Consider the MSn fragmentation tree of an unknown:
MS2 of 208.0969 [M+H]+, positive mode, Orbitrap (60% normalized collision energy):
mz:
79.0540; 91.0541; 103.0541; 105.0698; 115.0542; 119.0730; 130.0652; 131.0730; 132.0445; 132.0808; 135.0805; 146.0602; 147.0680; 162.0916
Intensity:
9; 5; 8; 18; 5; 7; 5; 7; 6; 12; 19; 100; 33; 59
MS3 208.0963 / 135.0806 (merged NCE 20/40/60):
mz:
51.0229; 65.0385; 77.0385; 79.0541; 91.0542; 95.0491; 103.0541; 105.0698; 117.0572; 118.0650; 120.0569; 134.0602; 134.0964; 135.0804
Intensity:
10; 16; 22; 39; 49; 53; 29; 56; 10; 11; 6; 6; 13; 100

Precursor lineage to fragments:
C11H14NO3+, minus C2H3NO2 gives C9H11O+
Question: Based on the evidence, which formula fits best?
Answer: C11H13NO3
Question: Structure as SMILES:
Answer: COc1cccc2c1CCNC2C(=O)O
